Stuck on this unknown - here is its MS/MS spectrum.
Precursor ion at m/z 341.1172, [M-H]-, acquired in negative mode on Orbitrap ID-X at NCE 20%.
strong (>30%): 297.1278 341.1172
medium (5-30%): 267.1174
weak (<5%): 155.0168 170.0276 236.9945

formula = C15H22N2O5S
smiles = Cc1cc(C(=O)O)ccc1S(=O)(=O)NCCN1CCCOCC1
name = 3-methyl-4-{[2-(1,4-oxazepan-4-yl)ethyl]sulfamoyl}benzoic acid
